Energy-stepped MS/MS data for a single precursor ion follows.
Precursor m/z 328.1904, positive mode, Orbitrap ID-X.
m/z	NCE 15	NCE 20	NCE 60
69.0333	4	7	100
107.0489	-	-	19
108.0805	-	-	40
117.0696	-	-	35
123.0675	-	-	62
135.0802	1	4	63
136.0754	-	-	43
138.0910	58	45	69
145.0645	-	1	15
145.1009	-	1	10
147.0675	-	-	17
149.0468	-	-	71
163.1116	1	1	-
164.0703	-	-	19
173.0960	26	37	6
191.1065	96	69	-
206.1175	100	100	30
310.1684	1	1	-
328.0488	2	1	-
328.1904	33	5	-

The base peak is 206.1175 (C12H16NO2+) when the collision energy is low and 69.0333 (C4H5O+) when it is high.
Question: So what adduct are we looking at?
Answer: [M+H]+
Question: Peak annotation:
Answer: 206.1175 C12H16NO2+; 191.1065 C12H15O2+; 173.0960 C12H13O+; 164.0703 C9H10NO2+; 149.0468 C8H7NO2+; 147.0675 C9H9NO+; 145.0645 C10H9O+; 138.0910 C8H12NO+
Question: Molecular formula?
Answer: C20H25NO3
Question: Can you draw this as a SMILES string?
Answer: CCc1ccc(OCCCC(=O)Nc2cc(C)ccc2OC)cc1
